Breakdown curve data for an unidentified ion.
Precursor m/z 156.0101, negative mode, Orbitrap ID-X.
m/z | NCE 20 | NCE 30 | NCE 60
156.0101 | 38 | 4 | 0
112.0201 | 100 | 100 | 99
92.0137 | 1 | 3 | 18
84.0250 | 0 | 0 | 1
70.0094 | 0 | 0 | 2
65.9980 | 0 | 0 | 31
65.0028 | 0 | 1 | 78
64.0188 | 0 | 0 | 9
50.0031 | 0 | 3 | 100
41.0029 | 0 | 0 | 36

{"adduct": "[M-H]-", "fragments": "112.0201 C5H3FNO-; 92.0137 C5H2NO-", "formula": "C6H4FNO3", "smiles": "O=C(O)c1c[nH]cc(F)c1=O"}
